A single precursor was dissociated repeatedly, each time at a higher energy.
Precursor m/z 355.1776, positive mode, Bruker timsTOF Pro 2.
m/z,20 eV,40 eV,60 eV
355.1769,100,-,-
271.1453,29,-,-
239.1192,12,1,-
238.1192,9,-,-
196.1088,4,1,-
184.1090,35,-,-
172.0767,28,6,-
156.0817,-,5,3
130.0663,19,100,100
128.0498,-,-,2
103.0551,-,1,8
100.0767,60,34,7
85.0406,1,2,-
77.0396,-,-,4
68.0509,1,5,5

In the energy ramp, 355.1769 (C19H23N4O3+) starts as the base peak and 130.0663 (C9H8N+) ends as it.
Adduct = [M+H]+
Fragments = 271.1453 C16H19N2O2+, 239.1192 C15H15N2O+, 184.1090 C8H14N3O2+, 172.0767 C11H10NO+, 130.0663 C9H8N+, 100.0767 C5H10NO+
Formula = C19H22N4O3
Smiles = COC1CC(c2nnc(C)o2)N(C(=O)CCn2ccc3ccccc32)C1
